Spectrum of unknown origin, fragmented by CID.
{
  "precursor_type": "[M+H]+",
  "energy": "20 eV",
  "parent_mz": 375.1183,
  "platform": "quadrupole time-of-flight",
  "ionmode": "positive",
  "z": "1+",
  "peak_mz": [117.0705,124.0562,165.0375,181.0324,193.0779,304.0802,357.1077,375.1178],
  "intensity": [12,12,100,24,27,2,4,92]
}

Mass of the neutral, [M+H]+ basis: 375.1183 - 1.0073 = 374.1110 Da
Accurate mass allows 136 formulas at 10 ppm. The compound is C19H19FN2O3S (+2.6 ppm, 11 rings plus double bonds).
Identify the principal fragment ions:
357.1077 C19H18FN2O2S+, loss of water (H2O)
193.0779 C10H10FN2O+, loss of C9H10O2S
124.0562 C7H7FN+, loss of C12H13NO3S
Cleavage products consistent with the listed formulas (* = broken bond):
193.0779 *NC1CCN(c2ccccc2F)C1=O
124.0562 *CN(*)c1ccccc1F
Thus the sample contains N-[1-(2-fluorophenyl)-2-oxopyrrolidin-3-yl]-2,3-dihydro-1H-indene-5-sulfonamide (C19H19FN2O3S), drawn as O=C1C(NS(=O)(=O)c2ccc3c(c2)CCC3)CCN1c1ccccc1F.
WARNING: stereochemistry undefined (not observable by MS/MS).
